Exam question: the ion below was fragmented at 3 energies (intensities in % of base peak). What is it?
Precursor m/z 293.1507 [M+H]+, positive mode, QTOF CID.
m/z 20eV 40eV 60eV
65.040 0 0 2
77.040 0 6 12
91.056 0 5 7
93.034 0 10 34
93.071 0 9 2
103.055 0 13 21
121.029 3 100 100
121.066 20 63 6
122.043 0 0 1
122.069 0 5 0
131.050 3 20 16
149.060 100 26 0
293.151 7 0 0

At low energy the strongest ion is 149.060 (C9H9O2+), but at high energy 121.029 (C7H5O2+) outgrows it.
{"fragments": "149.060 C9H9O2+, 131.050 C9H7O+, 121.066 C8H9O+, 121.029 C7H5O2+, 103.055 C8H7+, 93.034 C6H5O+, 77.040 C6H5+", "formula": "C15H20N2O4", "smiles": "CCOc1ccccc1C(=O)N1CCOC(C(=O)NC)C1", "name": "4-(2-ethoxybenzoyl)-N-methylmorpholine-2-carboxamide"}
